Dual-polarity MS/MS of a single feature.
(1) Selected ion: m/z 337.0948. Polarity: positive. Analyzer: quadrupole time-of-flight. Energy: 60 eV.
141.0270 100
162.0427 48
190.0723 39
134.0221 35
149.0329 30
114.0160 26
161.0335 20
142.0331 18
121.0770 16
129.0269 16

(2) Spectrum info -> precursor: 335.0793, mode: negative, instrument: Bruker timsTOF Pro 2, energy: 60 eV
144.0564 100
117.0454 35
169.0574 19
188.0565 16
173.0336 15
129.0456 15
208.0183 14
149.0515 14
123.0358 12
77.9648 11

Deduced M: 336.0875 from 337.0948 as [M+H]+; 336.0866 from 335.0793 as [M-H]-.
formula: C12H15F3N4O2S
smiles: CCNc1ncc(S(=O)(=O)NCC(C)C#N)cc1C(F)(F)F
name: N-(2-cyano-2-methylethyl)-6-(ethylamino)-5-(trifluoromethyl)pyridine-3-sulfonamide
